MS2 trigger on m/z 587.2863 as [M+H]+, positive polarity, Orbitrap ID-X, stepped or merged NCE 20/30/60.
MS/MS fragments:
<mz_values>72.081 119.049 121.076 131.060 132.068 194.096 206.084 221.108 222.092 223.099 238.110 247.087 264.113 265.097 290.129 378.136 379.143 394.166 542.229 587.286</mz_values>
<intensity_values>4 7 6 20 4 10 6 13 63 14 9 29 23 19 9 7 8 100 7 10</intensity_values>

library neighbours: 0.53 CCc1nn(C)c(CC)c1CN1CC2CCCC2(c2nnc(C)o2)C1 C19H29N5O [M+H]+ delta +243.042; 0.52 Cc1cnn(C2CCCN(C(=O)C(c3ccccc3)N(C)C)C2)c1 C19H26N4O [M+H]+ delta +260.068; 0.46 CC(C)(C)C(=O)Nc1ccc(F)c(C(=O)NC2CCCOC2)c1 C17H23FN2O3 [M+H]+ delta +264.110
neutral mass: 586.2805
formula: C34H34N8O2
class: Anilides
groups: amide; tertiary amine; aniline nitrogen; benzene ring; pyridine; pyrimidine
smiles: c1(CN(CCN(C)C)C(=O)c2cccnc2)ccc(C(=O)Nc2ccc(C)c(Nc3nccc(-c4cccnc4)n3)c2)cc1
name: PDGFRalpha kinase inhibitor 1
